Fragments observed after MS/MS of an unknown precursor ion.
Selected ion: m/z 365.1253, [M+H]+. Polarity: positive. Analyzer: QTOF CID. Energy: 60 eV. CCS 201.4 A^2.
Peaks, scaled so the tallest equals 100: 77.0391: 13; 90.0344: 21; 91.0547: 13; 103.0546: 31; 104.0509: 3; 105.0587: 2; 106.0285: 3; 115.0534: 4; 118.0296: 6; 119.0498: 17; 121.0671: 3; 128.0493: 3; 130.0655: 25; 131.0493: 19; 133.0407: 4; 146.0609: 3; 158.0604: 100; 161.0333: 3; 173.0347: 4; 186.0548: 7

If [M+H]+ is correct, the neutral compound is 365.1253 - 1.0073 = 364.1180 Da.
Elemental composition C19H16N4O4 (+2.4 ppm, RDBE 14), picked from 111 formulas within 10 ppm.
Peak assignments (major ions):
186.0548 C11H8NO2+, loss of C8H9N3O2
158.0604 C10H8NO+, loss of C9H9N3O3
130.0655 C9H8N+, loss of C10H9N3O4
119.0498 C8H7O+, loss of C11H10N4O3
118.0296 C7H4NO+, loss of C12H13N3O3
103.0546 C8H7+, loss of C11H10N4O4
91.0547 C7H7+, loss of C12H10N4O4; benzyl/tropylium
90.0344 C6H4N+, loss of C13H13N3O4
77.0391 C6H5+, loss of C13H12N4O4; phenyl
The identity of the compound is NC(=O)Nc1cccc(NC(=O)c2cc(-c3ccc4c(c3)CCO4)no2)c1, formula C19H16N4O4.
